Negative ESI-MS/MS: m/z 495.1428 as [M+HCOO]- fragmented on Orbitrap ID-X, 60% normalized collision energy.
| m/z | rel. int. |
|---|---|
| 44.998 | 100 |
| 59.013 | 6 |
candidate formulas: C23H27ClO7 (+0.1 ppm), C23H31O3PS2 (-1.4 ppm), C13H24F6N2O8 (+2.0 ppm), C30H20F2O2 (+3.2 ppm), C17H23ClN10OS (-4.3 ppm); 136 CHNOPSFCl formulas within 5 ppm
formula: C23H27ClO7
fragments: 59.013 C2H3O2-
rdbe: 10
class: Carbohydrates and carbohydrate conjugates
name: Empagliflozin
smiles: C1(Oc2ccc(Cc3cc(C4OC(CO)C(O)C(O)C4O)ccc3Cl)cc2)CCOC1
